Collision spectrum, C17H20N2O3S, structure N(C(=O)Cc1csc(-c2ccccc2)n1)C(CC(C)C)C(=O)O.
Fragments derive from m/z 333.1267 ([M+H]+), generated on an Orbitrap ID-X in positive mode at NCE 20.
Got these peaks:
strong (>30%): 287.1211 [C16H19N2OS+] 333.1266 [C17H21N2O3S+]
medium (5-30%): 86.0962 [C5H12N+] 174.0373 [C10H8NS+] 202.0320 [C11H8NOS+] 220.0426 [C11H10NO2S+]
weak (<5%): 132.1018 [C6H14NO2+] 315.1159 [C17H19N2O2S+]
